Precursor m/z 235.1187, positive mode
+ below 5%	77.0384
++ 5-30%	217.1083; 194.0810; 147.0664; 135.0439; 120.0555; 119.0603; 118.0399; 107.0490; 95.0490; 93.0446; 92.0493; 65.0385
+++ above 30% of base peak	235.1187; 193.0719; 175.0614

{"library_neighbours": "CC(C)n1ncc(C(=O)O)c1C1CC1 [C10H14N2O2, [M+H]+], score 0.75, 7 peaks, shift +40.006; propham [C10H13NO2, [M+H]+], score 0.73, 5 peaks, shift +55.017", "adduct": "[M+NH4]+", "neutral_mass": "217.0851", "formula": "C11H11N3O2", "smiles": "Cc1cc(C)n(-c2ccc(C(=O)O)cn2)n1", "instrument": "Orbitrap ID-X, MSn scans merged into one pseudo-MS2", "collision_energy": "NCE 20/30/40/60 merged"}
